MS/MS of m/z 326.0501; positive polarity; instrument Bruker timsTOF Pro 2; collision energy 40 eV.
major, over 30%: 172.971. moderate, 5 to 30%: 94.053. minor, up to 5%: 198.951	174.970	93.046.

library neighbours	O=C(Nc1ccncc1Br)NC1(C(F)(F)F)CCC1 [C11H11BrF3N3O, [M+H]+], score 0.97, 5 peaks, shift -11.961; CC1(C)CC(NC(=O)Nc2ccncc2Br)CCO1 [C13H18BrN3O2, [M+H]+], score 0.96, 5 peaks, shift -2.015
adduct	[M+H]+
neutral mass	325.0426
formula	C13H16BrN3O2
groups	urea, pyridine, aryl bromide
smiles	CC1(C)OCC2CC21NC(=O)Nc1ccncc1Br
